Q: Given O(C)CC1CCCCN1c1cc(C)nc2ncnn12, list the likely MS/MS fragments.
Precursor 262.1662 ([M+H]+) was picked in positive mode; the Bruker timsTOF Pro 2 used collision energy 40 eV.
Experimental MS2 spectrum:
81.0707:50[C6H9+] 109.0519:52 150.0782:100[C6H8N5+] 162.0789:68[C7H8N5+] 163.0859:57 176.0940:36[C8H10N5+] 262.1674:45[C13H20N5O+]
Ion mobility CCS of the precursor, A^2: 158.6
